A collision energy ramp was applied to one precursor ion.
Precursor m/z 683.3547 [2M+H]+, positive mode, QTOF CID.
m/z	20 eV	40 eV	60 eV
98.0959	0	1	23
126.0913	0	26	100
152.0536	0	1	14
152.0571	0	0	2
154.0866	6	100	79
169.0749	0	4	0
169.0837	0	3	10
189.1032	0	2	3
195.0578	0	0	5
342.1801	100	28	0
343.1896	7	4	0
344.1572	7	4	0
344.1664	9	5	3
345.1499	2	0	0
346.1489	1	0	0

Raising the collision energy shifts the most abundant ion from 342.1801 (C19H24N3O3+) to 126.0913 (C7H12NO+).
fragments	342.1801 C19H24N3O3+, 154.0866 C8H12NO2+, 126.0913 C7H12NO+, 98.0959 C6H12N+
formula	C19H23N3O3
smiles	Cc1nc(-c2ccc(NC(=O)CN3CCCCCC3=O)cc2)oc1C
